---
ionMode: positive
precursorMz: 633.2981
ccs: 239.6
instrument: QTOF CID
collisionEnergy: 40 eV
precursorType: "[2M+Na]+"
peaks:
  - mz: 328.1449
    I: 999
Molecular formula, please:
C16H20FN3O2
Equivalents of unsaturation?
8
